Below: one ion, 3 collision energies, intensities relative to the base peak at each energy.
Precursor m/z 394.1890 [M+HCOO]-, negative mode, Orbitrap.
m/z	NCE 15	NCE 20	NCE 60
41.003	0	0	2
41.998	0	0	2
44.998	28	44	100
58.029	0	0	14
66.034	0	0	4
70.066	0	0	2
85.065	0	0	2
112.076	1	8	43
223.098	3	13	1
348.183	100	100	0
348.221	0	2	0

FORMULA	C20H23N5O
SMILES	O=C(CCNc1c(-c2ccc(C)cc2)nc2cnccn12)NCC1CC1
NAME	N-(CYCLOPROPYLMETHYL)-3-{[2-(4-METHYLPHENYL)IMIDAZO[1,2-A]PYRAZIN-3-YL]AMINO}PROPANAMIDE
